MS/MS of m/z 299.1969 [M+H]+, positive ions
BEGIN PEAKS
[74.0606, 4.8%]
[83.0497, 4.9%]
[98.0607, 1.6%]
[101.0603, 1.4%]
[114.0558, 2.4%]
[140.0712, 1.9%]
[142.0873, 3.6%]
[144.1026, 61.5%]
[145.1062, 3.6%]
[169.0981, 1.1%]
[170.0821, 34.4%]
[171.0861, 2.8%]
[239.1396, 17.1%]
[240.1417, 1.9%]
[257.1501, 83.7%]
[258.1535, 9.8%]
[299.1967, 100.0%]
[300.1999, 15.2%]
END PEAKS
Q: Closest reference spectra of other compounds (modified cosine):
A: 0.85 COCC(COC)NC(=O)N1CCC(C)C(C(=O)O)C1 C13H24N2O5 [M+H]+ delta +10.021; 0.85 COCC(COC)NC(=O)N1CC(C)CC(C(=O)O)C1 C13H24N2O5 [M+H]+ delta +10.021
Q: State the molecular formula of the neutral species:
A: C15H26N2O4
Q: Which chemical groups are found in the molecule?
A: urea; morpholine
Q: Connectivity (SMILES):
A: O1CCC2(C1)CN(C(=O)NC1CC(OC(C)C)C1)CCO2
Q: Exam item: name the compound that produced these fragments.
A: N-[(1s,3s)-3-(propan-2-yloxy)cyclobutyl]-2,6-dioxa-9-azaspiro[4.5]decane-9-carboxamide
Q: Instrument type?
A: Bruker timsTOF Pro 2
Q: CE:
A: 20 eV
Q: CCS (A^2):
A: 171.4
